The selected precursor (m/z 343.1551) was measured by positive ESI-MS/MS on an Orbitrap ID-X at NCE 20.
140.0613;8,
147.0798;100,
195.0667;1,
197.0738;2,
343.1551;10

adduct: [M+H]+
formula: C18H19FN4O2
fragments: 147.0798 C10H11O+, 140.0613 C6H7FN3+
rdbe: 11
smiles: Cc1cc(C)c(C(=O)N2CCN(c3ncc(F)cn3)C(=O)C2)c(C)c1
